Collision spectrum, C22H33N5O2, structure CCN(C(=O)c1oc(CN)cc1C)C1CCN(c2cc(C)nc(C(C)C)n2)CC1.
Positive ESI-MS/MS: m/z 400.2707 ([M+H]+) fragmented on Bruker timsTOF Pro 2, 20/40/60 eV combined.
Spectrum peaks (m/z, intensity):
{82.0651, 3}
{92.0494, 2}
{93.0447, 7}
{95.0493, 4}
{110.0605, 3}
{135.0921, 9}
{138.0550, 8}
{164.1187, 58}
{190.1345, 7}
{200.1185, 3}
{201.1265, 5}
{216.1503, 99}
{218.1657, 35}
{400.2710, 100}
